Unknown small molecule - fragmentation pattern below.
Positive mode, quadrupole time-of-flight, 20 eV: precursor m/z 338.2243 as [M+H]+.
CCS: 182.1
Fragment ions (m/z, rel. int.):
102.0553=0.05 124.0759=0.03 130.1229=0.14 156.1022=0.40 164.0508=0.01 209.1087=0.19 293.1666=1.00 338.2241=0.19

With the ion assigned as [M+H]+, the free molecule has mass 338.2243 - 1.0073 = 337.2170.
Within 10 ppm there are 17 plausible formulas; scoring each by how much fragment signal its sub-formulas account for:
C19H32NO2P -0.1 ppm, 89%
C11H28FN9S -0.6 ppm, 55%
C20H32ClNO -0.6 ppm, 64%
C18H28FN3O2 +1.4 ppm, 100%
C13H31N5O3S +6.7 ppm, 44%
Chosen: C18H28FN3O2. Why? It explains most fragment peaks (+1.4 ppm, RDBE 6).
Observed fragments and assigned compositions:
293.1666 C16H22FN2O2+, loss of dimethylamine or ethylamine (C2H7N)
209.1087 C11H14FN2O+, loss of C7H15NO
156.1022 C8H14NO2+, loss of C10H15FN2
130.1229 C7H16NO+, loss of C11H13FN2O
The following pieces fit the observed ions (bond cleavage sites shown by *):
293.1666 *C(CNC(=O)N1CCCC(COC)C1)c1ccc(F)cc1
209.1087 *C(=O)NCC(c1ccc(F)cc1)N(C)C
156.1022 *C(=O)N1CCCC(COC)C1
130.1229 *N1CCCC(COC)C1
Structure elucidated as COCC1CCCN(C(=O)NCC(c2ccc(F)cc2)N(C)C)C1; its formula is C18H28FN3O2.
